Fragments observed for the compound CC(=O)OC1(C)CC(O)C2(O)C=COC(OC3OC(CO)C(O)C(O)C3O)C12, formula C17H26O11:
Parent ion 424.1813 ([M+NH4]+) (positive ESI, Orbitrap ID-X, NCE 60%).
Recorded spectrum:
43.0178 / 5 "C2H3O+"; 55.0177 / 3 "C3H3O+"; 67.0540 / 2 "C5H7+"; 77.0384 / 4 "C6H5+"; 79.0540 / 9 "C6H7+"; 81.0333 / 7 "C5H5O+"; 85.0282 / 3 "C4H5O2+"; 91.0540 / 28 "C7H7+";
93.0696 / 100 "C7H9+"; 95.0489 / 16 "C6H7O+"; 95.0853 / 3 "C7H11+"; 103.0539 / 4 "C8H7+"; 107.0489 / 8 "C7H7O+"; 121.0646 / 64 "C8H9O+"; 131.0488 / 4 "C9H7O+"; 139.0753 / 3 "C8H11O2+";
149.0596 / 55 "C9H9O2+"; 167.0704 / 5 "C9H11O3+"
